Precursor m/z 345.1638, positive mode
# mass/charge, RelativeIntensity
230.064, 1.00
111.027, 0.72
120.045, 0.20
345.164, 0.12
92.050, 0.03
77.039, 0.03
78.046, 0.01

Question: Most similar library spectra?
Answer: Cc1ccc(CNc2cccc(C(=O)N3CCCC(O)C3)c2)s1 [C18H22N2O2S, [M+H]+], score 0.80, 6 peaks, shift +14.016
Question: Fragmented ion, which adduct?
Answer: [M+H]+
Question: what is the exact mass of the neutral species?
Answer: 344.1558
Question: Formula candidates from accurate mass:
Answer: C19H24N2O2S (+2.0 ppm), C15H30ClFO3S (-6.7 ppm), C19H21FN2O3 (+8.4 ppm); 64 CHNOPSFCl formulas within 10 ppm
Question: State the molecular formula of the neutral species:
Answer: C19H24N2O2S
Question: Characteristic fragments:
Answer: 77.039 = phenyl
Question: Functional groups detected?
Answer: amide; aniline nitrogen; benzene ring; thiophene
Question: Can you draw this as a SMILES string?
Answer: Cc1sccc1CNc1ccc(C(=O)N(C)C2CCOCC2)cc1
Question: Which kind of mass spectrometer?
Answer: Bruker timsTOF Pro 2
Question: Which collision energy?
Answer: 20/40/60 eV combined
Question: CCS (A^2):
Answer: 192.4
